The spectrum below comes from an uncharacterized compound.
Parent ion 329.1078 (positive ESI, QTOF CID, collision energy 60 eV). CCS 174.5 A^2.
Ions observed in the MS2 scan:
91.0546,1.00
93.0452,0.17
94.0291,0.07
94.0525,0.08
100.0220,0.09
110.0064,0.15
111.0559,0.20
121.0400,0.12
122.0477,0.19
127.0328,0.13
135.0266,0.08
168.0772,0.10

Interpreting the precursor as [M+H]+ gives M = 329.1078 - 1.0073, i.e. 328.1005 Da.
Formula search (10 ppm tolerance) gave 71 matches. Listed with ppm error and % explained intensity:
C13H17FN4O3S 0.0 ppm, 100%
C14H21N2O3PS -1.6 ppm, 96%
C15H21ClN2O2S -2.1 ppm, 96%
C16H16N4O2S +3.4 ppm, 100%
Rather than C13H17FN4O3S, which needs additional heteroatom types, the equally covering C16H16N4O2S is selected (+3.4 ppm, RDBE 11).
Assigned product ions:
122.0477 C6H6N2O+, loss of C10H11N2OS
121.0400 C6H5N2O+, loss of C10H12N2OS
111.0559 C5H7N2O+, loss of C11H10N2OS
100.0220 C4H6NS+, loss of C12H11N3O2
94.0525 C5H6N2+, loss of C11H11N2O2S
93.0452 C5H5N2+, loss of C11H12N2O2S
91.0546 C7H7+, loss of C9H10N4O2S; benzyl/tropylium
Everything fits Cn1c(N)c(-c2csc(Cc3ccccc3)n2)c(=O)n(C)c1=O, a C16H16N4O2S molecule.
